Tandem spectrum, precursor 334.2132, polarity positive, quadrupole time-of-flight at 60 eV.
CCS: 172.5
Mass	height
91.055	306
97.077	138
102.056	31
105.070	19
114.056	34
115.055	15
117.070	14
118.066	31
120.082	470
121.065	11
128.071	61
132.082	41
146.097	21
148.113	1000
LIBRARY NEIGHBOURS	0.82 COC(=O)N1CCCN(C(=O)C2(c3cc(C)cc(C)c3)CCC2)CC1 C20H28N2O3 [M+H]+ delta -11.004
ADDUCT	[M+H]+
CANDIDATE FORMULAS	C15H28FN3O4 (-1.4 ppm), C18H27N3O3 (+2.0 ppm), C16H32NO4P (-2.9 ppm), C15H31N3O3S (-8.1 ppm); 17 CHNOPSFCl formulas within 10 ppm
FORMULA	C18H27N3O3
DIAGNOSTIC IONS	91.055 = benzyl/tropylium
SMILES	CCN(C)C(C(=O)N1CCCN(C(=O)OC)CC1)c1ccccc1
